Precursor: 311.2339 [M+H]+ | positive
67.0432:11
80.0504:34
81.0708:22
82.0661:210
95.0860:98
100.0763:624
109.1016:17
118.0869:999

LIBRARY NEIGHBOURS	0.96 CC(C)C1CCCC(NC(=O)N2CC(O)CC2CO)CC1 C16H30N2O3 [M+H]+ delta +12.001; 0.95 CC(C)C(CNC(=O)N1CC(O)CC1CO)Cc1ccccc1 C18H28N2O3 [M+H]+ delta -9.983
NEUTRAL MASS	310.2256
FORMULA	C17H30N2O3
PRECURSOR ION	C17H31N2O3+
GROUPS	alcohol, urea, pyrrolidine
SMILES	O=C(NC1CCC2(CCCCC2)CC1)N1CC(O)CC1CO
INSTRUMENT	Bruker timsTOF Pro 2
COLLISION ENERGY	40 eV
CCS	184.3
